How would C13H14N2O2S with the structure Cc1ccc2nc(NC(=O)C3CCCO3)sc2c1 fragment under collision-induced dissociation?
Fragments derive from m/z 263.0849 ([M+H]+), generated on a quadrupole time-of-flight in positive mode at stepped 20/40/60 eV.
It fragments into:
165.049 = 100 "C8H9N2S+", 263.085 = 43 "C13H15N2O2S+", 71.050 = 16 "C4H7O+", 150.026 = 7 "C7H6N2S+", 123.027 = 5, 138.038 = 4, 191.028 = 3 "C9H7N2OS+", 106.066 = 2
CCS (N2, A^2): 158.4
